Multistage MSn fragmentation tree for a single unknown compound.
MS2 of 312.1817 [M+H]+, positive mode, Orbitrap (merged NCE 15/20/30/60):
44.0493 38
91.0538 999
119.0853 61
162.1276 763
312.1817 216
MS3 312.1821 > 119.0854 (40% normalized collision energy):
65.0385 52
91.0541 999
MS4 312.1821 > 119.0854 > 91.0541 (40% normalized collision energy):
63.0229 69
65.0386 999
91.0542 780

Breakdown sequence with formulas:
C17H22N5O+ -(C8H11N5O)-> C9H11+ -(C2H4)-> C7H7+
FORMULA	C17H21N5O
SMILES	CC(CN(C)Cc1nnc2c(=O)n(C)ccn12)c1ccccc1
